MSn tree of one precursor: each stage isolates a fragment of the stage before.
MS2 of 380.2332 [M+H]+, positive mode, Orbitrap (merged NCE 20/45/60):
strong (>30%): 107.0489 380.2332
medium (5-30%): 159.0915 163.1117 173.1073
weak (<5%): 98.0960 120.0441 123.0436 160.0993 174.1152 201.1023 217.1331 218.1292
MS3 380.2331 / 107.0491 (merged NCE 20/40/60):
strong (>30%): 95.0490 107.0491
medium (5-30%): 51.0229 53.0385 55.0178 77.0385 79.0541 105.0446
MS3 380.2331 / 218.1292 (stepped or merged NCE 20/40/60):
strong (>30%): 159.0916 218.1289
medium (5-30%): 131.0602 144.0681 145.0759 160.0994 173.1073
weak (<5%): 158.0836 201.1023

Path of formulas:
C23H30N3O2+, minus C16H23N3O gives C7H7O+
C23H30N3O2+, minus C11H14O gives C12H16N3O+
Formula	C23H29N3O2
Name	N-[(4-BUTOXYPHENYL)METHYL]-3-(2-ETHYL-1H-1,3-BENZODIAZOL-5-YL)PROPANAMIDE
Smiles	CCCCOc1ccc(CNC(=O)CCc2ccc3nc(CC)[nH]c3c2)cc1
